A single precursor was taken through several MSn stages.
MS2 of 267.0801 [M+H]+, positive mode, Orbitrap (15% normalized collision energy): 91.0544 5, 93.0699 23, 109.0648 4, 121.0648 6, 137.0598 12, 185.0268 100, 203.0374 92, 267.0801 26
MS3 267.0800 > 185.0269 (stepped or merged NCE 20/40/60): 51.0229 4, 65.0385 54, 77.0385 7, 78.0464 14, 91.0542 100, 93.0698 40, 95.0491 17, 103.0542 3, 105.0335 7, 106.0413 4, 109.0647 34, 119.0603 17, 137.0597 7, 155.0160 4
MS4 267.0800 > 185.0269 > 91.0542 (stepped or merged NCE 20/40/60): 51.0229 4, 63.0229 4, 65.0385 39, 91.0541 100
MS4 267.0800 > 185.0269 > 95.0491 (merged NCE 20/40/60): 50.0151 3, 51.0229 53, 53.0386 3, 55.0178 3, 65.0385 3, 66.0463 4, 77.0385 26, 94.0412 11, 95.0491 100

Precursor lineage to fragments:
C12H15N2O3S+ -(C4H6N2)-> C8H9O3S+ -(CH2O3S)-> C7H7+
Formula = C12H14N2O3S
Smiles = n1(S(=O)(=O)c2cc(C)ccc2OC)ccc(C)n1
